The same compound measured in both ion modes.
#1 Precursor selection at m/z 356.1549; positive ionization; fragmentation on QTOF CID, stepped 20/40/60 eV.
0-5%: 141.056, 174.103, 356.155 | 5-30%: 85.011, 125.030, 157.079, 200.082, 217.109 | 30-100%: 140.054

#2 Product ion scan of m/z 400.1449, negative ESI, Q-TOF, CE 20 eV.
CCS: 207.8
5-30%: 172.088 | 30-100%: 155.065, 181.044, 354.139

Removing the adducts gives 355.1476 from 356.1549 as [M+H]+; 355.1467 from 400.1449 as [M+HCOO]-.
Q: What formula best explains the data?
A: C18H21N5OS
Q: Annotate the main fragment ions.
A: from the [M+HCOO]- precursor, 354.139 C18H20N5OS-, 181.044 C8H9N2OS-, 172.088 C10H10N3-, 155.065 C7H11N2S-
Q: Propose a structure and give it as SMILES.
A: n1cc(NC(=O)NC(C)c2csc(CC)n2)c(C)n1-c1ccccc1
